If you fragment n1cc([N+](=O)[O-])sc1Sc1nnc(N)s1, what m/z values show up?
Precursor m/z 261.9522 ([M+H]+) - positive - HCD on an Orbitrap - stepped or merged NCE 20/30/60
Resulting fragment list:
43.0291 = 69%
59.9901 = 25%
73.9930 = 23%
97.9932 = 17% (C3H2N2S+)
132.9761 = 52% (C2H3N3S2+)
171.9872 = 37%
186.0080 = 100%
261.9521 = 83% (C5H4N5O2S3+)
